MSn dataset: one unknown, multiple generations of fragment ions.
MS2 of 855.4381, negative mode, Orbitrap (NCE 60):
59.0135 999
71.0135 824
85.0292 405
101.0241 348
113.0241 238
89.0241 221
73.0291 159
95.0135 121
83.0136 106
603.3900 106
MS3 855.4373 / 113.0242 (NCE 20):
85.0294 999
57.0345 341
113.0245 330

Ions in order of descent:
C43H67O17-, minus C38H62O14 gives C5H5O3-
1. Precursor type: [M+HCOO]-
2. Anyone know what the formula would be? C42H66O15
3. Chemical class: Lipids and lipid-like molecules > Prenol lipids > Terpene glycosides
4. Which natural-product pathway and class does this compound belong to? Terpenoids > Triterpenoids > Ursane and Taraxastane triterpenoids
5. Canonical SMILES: CC1CCC2(C(=O)OC3OC(CO)C(O)C(O)C3O)CCC3(C(=O)O)C(=CCC4C5(C)CCC(OC6OC(CO)C(O)C(O)C6O)C(C)(C)C5CCC43C)C2C1C
6. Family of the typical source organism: Rubiaceae
